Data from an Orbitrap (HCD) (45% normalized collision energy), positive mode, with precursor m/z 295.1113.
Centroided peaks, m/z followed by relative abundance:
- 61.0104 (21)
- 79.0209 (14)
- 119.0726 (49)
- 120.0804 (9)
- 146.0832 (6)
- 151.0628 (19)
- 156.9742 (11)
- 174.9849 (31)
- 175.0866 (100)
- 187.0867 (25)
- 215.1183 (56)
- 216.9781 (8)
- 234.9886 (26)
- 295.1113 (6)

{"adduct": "[M+H]+", "neutral_mass": "294.1038", "precursor_ion": "C14H19N2O3S+", "fragments": "215.1183 C13H15N2O+; 187.0867 C11H11N2O+; 175.0866 C10H11N2O+; 146.0832 C9H10N2+; 120.0804 C8H10N+; 119.0726 C8H9N+; 79.0209 C2H7OS+; 61.0104 C2H5S+", "formula": "C14H18N2O3S", "rdbe": "7", "groups": "amide, sulfone, pyridine, pyrrolidine", "smiles": "CS(=O)(=O)C1CCN(C(=O)c2ccnc(C3CC3)c2)C1"}
